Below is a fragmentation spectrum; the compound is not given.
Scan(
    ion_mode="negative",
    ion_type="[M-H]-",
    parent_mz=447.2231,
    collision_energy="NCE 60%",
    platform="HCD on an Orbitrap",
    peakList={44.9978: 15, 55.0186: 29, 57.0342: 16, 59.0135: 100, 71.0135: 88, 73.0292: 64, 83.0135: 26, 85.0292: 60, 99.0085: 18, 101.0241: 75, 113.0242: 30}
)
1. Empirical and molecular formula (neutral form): C21H36O10
2. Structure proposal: CC1(C)C2CCC(COC3OC(COC4OCC(O)(CO)C4O)C(O)C(O)C3O)C1C2
